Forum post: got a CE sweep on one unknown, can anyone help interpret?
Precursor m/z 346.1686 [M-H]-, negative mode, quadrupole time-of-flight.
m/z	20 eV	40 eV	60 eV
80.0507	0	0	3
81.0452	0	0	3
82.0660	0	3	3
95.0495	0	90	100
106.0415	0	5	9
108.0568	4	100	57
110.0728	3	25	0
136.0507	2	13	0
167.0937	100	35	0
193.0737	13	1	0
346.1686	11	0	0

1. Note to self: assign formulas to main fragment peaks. 193.0737 C8H9N4O2-, 167.0937 C7H11N4O-, 136.0507 C6H6N3O-, 110.0728 C5H8N3-, 108.0568 C5H6N3-
2. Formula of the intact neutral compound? C17H22FN5O2
3. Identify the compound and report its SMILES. CNC(=O)Cn1nc(NC(=O)NC(C)c2ccc(F)cc2C)cc1C
4. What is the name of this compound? 2-[3-({[(1S)-1-(4-fluoro-2-methylphenyl)ethyl]carbamoyl}amino)-5-methyl-1H-pyrazol-1-yl]-N-methylacetamide
